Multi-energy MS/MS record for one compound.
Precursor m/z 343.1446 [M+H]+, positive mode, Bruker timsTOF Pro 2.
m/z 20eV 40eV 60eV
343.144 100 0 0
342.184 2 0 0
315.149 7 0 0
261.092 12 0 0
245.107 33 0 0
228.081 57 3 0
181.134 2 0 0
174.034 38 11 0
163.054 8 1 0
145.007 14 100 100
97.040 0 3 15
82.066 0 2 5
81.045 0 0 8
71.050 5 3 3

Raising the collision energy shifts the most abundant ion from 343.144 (C14H23N4O4S+) to 145.007 (C4H5N2O2S+).
- Key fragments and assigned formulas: 261.092 C10H17N2O4S+, 245.107 C9H17N4O2S+, 228.081 C9H14N3O2S+, 145.007 C4H5N2O2S+
- Write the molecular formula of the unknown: C14H22N4O4S
- Assigned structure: Cn1cc(S(=O)(=O)N2CCC(NC(=O)C3CCCO3)CC2)cn1
- Which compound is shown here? N-{1-[(1-methyl-1H-pyrazol-4-yl)sulfonyl]piperidin-4-yl}oxolane-2-carboxamide
